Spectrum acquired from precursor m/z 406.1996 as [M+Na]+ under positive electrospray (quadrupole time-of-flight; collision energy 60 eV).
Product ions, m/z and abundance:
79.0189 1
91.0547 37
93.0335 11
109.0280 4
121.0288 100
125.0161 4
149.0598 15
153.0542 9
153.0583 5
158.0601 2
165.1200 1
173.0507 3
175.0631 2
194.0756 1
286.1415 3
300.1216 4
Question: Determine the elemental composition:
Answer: C23H29NO4
Question: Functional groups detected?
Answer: amide; methoxy; benzene ring
Question: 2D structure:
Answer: COc1cc(C(C)NC(=O)CC2CCCCO2)ccc1OCc1ccccc1
